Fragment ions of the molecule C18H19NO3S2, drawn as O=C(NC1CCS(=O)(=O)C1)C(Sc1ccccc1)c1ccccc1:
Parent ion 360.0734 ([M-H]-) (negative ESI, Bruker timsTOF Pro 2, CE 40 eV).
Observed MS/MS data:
DOMINANT (over 30%) | 199.0586 [C13H11S-],122.0198 [C7H6S-]
INTERMEDIATE (5 to 30%) | 121.0114 [C7H5S-],198.0506 [C13H10S-],77.0399 [C6H5-]
MINOR (up to 5%) | 109.0106 [C6H5S-]
CCS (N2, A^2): 186.6
